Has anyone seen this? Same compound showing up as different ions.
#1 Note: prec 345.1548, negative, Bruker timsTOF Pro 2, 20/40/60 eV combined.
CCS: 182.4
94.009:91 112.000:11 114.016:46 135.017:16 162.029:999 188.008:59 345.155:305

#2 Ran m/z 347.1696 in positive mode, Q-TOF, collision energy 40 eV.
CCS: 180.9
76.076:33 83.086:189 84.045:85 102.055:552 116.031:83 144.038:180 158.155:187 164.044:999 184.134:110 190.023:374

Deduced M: 346.1621 from 345.1548 as [M-H]-; 346.1623 from 347.1696 as [M+H]+.
Formula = C15H21F3N4O2
Fragments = from the [M+H]+ precursor, 190.023 C6H3F3N3O+, 164.044 C5H5F3N3+, 158.155 C9H20NO+, 102.055 C4H8NO2+, 83.086 C6H11+
Smiles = CC(O)CN(C(=O)Nc1ccc(C(F)(F)F)nn1)C1CCCCC1
